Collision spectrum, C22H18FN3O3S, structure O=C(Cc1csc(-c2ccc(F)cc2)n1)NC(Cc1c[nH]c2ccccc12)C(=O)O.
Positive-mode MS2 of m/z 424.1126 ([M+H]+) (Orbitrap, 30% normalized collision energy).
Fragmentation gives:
> 30 %:
159.091	188.070	192.028	220.023	360.096
5–30 %:
130.065	146.060	169.076	194.043	205.097	237.049	238.033	247.033	378.107
≤ 5 %:
132.081	170.060	277.044	295.054	406.102	424.112
